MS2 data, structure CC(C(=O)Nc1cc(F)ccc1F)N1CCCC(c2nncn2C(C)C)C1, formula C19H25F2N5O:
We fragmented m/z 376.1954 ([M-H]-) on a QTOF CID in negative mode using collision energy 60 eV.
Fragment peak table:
strong (>30%): 136.0202
medium (5-30%): 88.0190 94.0415 96.0563 108.0255 125.0273 126.0356 128.0315 150.0350 162.0349 177.1137 182.0423
weak (<5%): 81.0331 116.0133 122.0714 189.1135
CCS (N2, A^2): 184.3
